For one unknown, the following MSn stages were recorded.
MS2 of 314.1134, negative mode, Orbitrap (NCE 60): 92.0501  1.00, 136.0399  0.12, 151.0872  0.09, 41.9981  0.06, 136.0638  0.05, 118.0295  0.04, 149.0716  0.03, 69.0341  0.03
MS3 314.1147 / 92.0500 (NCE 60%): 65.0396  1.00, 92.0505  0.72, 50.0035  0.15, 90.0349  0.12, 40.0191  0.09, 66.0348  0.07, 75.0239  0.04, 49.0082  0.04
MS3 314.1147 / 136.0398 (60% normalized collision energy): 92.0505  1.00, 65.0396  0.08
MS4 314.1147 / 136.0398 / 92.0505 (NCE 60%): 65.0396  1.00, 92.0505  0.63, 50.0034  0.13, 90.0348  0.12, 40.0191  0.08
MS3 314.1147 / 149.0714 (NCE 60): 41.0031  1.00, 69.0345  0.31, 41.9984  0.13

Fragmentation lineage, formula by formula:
C16H16N3O4-, minus C10H10N2O4 gives C6H6N-
C16H16N3O4-, minus C9H10N2O2 gives C7H6NO2-, minus CO2 gives C6H6N-
C16H16N3O4-, minus C8H7NO3 gives C8H9N2O-
Adduct: [M-H]-
Formula: C16H17N3O4
Name: 4-(5,6-diethyl-3-oxo-2,3-dihydropyridazine-4-amido)benzoic acid
Smiles: c1cc(NC(=O)c2c(CC)c(CC)n[nH]c2=O)ccc1C(=O)O
